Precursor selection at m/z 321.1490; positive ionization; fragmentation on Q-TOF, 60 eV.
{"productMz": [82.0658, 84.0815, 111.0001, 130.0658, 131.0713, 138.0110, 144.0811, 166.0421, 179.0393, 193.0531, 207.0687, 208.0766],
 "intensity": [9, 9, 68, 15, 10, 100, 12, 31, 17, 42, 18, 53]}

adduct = [M+H]+
neutral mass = 320.1404
precursor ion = C16H22ClN4O+
fragments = 207.0687 C11H12ClN2+, 193.0531 C10H10ClN2+, 179.0393 C9H8ClN2+, 166.0421 C9H9ClN+, 144.0811 C10H10N+, 138.0110 C7H5ClN+, 130.0658 C9H8N+, 111.0001 C6H4Cl+
formula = C16H21ClN4O
rdbe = 8
groups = tertiary amine; aniline nitrogen; benzene ring; piperazine; aryl chloride
smiles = CCc1nnc(CN2CCN(c3cccc(Cl)c3)CC2C)o1
